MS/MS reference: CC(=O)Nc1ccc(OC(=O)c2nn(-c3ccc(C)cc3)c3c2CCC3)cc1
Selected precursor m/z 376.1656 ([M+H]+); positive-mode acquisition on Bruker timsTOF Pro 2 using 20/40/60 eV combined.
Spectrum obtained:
       m/z       相対強度         帰属
   91.0542       0.06      C7H7+
  131.0733       0.06
  142.0654       0.02
  157.0866       0.02
  169.0769       0.05   C11H9N2+
  170.0925       0.03
  182.0850       0.02  C12H10N2+
  225.1031       1.00 C14H13N2O+
